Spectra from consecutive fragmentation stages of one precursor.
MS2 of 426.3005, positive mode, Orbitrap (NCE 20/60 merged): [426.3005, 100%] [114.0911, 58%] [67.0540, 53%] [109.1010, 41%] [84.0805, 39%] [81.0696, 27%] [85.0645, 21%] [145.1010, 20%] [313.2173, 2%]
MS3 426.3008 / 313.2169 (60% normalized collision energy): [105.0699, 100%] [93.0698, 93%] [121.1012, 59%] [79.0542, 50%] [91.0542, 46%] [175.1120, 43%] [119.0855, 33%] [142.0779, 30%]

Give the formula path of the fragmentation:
C27H40NO3+, minus C6H11NO gives C21H29O2+
What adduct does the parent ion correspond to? [M+H]+
Give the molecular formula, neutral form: C27H39NO3
Record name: Jervine
Suggested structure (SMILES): CC1=C2C(=O)C3C(CC=C4CC(O)CCC43C)C2CCC12OC1CC(C)CNC1C2C
